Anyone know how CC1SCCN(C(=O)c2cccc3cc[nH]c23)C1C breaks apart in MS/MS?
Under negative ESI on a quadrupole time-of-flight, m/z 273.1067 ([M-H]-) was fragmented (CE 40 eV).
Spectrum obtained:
114.0344 23 C8H4N-
116.0502 999 C8H6N-
141.0475 46
158.0616 169 C10H8NO-
159.0561 182 C9H7N2O-
172.0734 62
185.0729 351 C11H9N2O-
213.1032 318 C13H13N2O-
CCS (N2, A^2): 162.3
